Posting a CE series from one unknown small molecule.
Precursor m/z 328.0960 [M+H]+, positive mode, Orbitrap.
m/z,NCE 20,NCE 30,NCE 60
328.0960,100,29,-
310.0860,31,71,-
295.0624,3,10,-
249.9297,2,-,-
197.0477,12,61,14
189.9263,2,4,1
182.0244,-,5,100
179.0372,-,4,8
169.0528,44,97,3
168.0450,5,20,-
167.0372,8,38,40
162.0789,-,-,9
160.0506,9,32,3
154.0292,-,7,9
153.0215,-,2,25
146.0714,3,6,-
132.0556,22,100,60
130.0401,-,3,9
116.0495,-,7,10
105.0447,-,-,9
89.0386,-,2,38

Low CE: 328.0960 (C16H15ClN5O+) most intense. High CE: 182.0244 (C8H7ClN2O+) most intense.
{"formula": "C16H14ClN5O", "smiles": "CN(C)c1c(Cl)cccc1NC(=O)c1nnc2ccccc2n1"}
